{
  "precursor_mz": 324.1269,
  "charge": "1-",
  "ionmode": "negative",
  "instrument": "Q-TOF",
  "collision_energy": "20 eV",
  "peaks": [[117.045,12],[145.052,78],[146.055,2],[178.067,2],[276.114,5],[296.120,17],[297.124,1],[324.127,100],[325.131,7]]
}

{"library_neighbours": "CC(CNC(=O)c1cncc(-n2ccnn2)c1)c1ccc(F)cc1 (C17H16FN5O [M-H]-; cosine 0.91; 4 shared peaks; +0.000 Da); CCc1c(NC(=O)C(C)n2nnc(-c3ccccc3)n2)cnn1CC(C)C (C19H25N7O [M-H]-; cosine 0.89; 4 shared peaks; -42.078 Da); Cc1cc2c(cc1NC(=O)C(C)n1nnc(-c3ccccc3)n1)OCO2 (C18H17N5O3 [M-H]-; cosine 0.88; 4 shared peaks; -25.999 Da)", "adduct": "[M-H]-", "formula": "C17H16FN5O", "groups": "amide; benzene ring; pyridine; aryl fluoride", "smiles": "O=C(NCCCc1cccc(F)c1)c1cncc(-n2ccnn2)c1"}
